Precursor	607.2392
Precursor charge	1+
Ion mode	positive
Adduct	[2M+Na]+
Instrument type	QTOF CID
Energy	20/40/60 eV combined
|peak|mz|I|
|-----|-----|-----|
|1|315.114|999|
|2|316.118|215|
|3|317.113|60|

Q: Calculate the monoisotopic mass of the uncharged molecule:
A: 292.1245
Q: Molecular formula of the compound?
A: C15H20N2O2S
Q: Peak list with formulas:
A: 315.114 C15H20N2NaO2S+
